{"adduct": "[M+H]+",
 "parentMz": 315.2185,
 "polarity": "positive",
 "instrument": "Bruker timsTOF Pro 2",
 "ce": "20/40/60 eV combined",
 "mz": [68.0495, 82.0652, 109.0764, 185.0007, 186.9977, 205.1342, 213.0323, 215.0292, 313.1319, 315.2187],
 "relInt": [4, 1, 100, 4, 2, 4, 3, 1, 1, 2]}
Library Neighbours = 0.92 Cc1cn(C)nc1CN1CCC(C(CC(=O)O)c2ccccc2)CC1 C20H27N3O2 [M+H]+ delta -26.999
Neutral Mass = 314.2107
Candidate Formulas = C18H26N4O (+1.8 ppm), C13H26F4N4 (+5.9 ppm), C15H30N4OS (-8.9 ppm); 13 CHNOPSFCl formulas within 10 ppm
Formula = C18H26N4O
Smiles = CCOc1ccccc1N1CCN(Cc2cn(C)nc2C)CC1
